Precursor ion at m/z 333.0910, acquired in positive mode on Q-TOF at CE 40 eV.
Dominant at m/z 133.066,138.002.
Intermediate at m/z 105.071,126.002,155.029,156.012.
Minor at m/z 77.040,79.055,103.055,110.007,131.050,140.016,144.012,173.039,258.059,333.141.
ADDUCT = [M+H]+
PRECURSOR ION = C16H17N2O4S+
FRAGMENTS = 138.002 C6H4NOS+; 133.066 C9H9O+; 105.071 C8H9+
FORMULA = C16H16N2O4S
RDBE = 10
SMILES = c1(C(=O)O)csc(CCNC(=O)C2CCOc3ccccc32)n1
